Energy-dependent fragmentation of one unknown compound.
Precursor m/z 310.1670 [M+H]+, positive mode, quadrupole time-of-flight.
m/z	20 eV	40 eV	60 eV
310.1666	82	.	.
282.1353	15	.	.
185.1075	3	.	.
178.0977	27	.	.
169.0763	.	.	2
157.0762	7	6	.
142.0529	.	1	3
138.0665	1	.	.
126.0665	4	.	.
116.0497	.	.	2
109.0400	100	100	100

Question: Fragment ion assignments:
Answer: 282.1353 C15H16N5O+, 178.0977 C9H12N3O+, 109.0400 C5H5N2O+
Question: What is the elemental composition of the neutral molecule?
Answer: C17H19N5O
Question: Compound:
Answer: 3-{methyl[1-(1-methyl-1H-pyrazole-3-carbonyl)pyrrolidin-3-yl]amino}benzonitrile
Question: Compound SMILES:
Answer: CN(c1cccc(C#N)c1)C1CCN(C(=O)c2ccn(C)n2)C1
